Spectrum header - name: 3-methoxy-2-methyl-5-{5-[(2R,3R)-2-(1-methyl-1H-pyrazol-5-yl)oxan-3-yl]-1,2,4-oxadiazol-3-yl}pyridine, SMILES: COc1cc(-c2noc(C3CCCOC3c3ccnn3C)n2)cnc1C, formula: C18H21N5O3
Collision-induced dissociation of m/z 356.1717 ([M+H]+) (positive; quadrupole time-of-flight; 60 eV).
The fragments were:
95.0612 24 C5H7N2+
105.0455 6 C6H5N2+
120.0564 22
121.0406 8 C6H5N2O+
121.0649 53
122.0480 8
123.0681 4
134.0482 9
149.0589 90
149.0721 32 C8H9N2O+
150.0431 17
150.0667 6 C7H8N3O+
164.0827 100 C8H10N3O+
165.0681 87
203.0693 6
218.0937 26 C11H12N3O2+
CCS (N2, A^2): 186.6
